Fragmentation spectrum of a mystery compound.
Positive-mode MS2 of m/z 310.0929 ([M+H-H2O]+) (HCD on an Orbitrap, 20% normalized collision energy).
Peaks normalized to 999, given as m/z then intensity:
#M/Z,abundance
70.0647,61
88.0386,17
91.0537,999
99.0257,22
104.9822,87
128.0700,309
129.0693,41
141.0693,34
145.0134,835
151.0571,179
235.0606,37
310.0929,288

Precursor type [M+H-H2O]+; M(neutral) = 310.0929 + 17.0033 = 327.0962 Da.
29 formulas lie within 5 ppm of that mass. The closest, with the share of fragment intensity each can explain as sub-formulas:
C15H21NO3S2 -0.3 ppm, 100%
C11H17F3N3O3P +0.7 ppm, 86%
C11H18FNO9 -1.1 ppm, 86%
C9H22N5O2PS2 +2.9 ppm, 86%
C12H22FNO4S2 -3.8 ppm, 97%
Tie-break: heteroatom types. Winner C15H21NO3S2 (-0.3 ppm, RDBE 6); runner-up C12H22FNO4S2 needs more element kinds.
Main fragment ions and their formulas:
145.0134 C6H9S2+, loss of C9H11NO2
128.0700 C6H10NO2+, loss of C9H10S2
104.9822 C3H5S2+, loss of C12H15NO2
91.0537 C7H7+, loss of C8H13NO2S2; benzyl/tropylium
70.0647 C4H8N+, loss of C11H12O2S2
Substructure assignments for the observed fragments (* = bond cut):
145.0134 *CC1(*)CSCCSC1
91.0537 *Cc1ccccc1
Answer: C15H21NO3S2, O=C(COCc1ccccc1)NCC1(O)CSCCSC1
